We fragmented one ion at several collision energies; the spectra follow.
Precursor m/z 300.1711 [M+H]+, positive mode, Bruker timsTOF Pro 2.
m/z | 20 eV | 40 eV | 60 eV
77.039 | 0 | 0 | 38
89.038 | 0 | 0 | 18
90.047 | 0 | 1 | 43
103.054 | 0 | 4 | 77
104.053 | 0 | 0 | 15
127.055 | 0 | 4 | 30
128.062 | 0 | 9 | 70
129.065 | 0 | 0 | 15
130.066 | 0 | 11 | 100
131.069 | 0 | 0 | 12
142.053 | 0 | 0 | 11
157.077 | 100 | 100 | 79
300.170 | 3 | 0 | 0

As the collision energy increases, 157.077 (C10H9N2+) gives way to 130.066 (C9H8N+) as the dominant ion.
- What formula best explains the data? C17H21N3O2
- Please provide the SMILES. COC(=O)C1CCCCN1Cc1ccc(-n2cccn2)cc1
